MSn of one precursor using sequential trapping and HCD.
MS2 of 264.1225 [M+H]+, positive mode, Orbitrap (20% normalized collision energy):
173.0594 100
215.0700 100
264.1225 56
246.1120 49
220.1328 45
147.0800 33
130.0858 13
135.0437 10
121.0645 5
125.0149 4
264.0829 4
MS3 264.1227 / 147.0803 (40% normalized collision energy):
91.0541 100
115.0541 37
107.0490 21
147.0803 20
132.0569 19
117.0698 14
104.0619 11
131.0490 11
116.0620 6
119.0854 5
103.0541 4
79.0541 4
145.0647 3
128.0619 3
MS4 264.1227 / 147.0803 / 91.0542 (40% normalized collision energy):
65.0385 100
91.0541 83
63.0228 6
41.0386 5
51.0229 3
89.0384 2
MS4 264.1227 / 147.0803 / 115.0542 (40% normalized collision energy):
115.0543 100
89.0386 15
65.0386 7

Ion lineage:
C14H18NO4+, minus C4H7NO3 gives C10H11O+, minus C3H4O gives C7H7+
C14H18NO4+, minus C4H7NO3 gives C10H11O+, minus CH4O gives C9H7+
formula: C14H17NO4
smiles: COc1ccc(C2C(C(=O)O)CCC(=O)N2C)cc1
